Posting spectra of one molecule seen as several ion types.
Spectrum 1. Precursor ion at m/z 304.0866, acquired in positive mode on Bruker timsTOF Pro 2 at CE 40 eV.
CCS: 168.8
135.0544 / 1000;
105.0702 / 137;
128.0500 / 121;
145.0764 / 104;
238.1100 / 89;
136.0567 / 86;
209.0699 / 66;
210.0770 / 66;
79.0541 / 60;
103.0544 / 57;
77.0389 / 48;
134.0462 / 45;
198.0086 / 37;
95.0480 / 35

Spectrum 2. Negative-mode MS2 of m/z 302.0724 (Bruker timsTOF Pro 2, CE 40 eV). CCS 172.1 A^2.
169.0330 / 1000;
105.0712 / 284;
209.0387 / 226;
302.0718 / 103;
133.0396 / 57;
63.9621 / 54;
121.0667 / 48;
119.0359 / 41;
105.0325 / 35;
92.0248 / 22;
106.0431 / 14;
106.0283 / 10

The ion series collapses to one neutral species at 303.0793 from 304.0866 as [M+H]+; 303.0797 from 302.0724 as [M-H]-.
1. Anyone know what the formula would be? C13H13N5O2S
2. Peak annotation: from the [M+H]+ precursor, 134.0462 C5H4N5+; 105.0702 C8H9+; 103.0544 C8H7+; 79.0541 C6H7+; 77.0389 C6H5+
3. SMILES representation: n12cccnc1nc(NS(=O)(=O)c1ccc(CC)cc1)n2
